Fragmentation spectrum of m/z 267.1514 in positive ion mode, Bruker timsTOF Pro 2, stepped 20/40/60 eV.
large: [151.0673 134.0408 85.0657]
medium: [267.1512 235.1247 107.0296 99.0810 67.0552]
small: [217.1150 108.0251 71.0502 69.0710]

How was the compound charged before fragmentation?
[M+H]+
Neutral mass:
266.1431
Formula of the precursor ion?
C14H20FN2O2+
Which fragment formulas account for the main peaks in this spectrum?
151.0673 C8H8FN2+, 134.0408 C8H5FN+, 107.0296 C7H4F+, 99.0810 C6H11O+, 85.0657 C5H9O+
m/z 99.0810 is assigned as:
C6H11O+
Neutral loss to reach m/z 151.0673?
C6H12O2
MolecularFormula:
C14H19FN2O2
From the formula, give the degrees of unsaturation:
6
Groups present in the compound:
alcohol; methoxy; secondary amine; nitrile; benzene ring; aryl fluoride
Which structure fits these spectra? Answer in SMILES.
COCC(C)(CCO)NCc1cc(C#N)ccc1F
